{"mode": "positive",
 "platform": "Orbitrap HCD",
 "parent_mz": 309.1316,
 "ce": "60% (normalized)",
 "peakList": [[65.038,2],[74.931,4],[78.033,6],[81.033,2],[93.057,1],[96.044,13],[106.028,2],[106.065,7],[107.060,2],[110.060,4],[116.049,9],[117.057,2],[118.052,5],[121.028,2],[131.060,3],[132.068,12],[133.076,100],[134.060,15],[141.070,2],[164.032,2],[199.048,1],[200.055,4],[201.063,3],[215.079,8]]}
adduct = [M+H]+
neutral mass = 308.1249
precursor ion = C15H16F3N4+
formula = C15H15F3N4
groups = pyridine, trifluoromethyl
smiles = CN(c1ccc(C(F)(F)F)cn1)C1CN(c2ccccn2)C1
